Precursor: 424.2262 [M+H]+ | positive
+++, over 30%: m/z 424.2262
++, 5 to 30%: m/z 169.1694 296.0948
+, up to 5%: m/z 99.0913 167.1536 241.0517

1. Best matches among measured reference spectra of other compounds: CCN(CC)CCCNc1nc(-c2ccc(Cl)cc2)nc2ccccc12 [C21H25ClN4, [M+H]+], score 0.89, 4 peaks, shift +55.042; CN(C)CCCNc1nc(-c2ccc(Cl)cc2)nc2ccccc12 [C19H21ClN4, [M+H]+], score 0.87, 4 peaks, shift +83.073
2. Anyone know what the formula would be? C24H30ClN5
3. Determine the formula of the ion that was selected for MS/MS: C24H31ClN5+
4. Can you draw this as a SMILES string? N1(CCC)CCN(CCCNc2nc(-c3ccc(Cl)cc3)nc3ccccc23)CC1
5. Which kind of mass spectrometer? Orbitrap ID-X
6. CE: NCE 20%
